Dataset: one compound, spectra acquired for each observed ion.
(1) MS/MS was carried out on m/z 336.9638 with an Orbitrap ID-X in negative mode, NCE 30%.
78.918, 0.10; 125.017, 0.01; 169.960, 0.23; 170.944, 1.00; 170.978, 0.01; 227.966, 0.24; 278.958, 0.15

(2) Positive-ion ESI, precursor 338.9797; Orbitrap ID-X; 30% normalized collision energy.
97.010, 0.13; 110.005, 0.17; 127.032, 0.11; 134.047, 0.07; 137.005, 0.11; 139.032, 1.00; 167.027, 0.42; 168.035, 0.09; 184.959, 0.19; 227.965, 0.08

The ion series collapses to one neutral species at 337.9711 from 336.9638 as [M-H]-; 337.9724 from 338.9797 as [M+H]+.
Formula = C13H11BrN2O2S
Fragments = from the [M+H]+ precursor, 184.959 C7H6BrO+, 167.027 C7H7N2OS+, 139.032 C6H7N2S+, 127.032 C5H7N2S+, 110.005 C5H4NS+
Smiles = O=C(COc1cccc(Br)c1)NN=Cc1cccs1
